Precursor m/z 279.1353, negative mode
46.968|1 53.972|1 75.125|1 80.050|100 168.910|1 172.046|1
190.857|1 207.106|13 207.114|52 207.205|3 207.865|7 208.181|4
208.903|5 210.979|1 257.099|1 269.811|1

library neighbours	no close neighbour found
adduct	[M-H]-
candidate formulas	C14H20N2O4 (+1.0 ppm), C12H22F2N2OS (+1.7 ppm), C12H25O5P (-4.9 ppm); 18 CHNOPSFCl formulas within 10 ppm
formula	C14H20N2O4
smiles	Cn1cccc1C(=O)N(CCC(=O)O)C1CCOCC1
name	3-[1-(1-methyl-1H-pyrrol-2-yl)-N-(oxan-4-yl)formamido]propanoic acid
instrument	Bruker timsTOF Pro 2
collision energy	40 eV
ccs	176.9
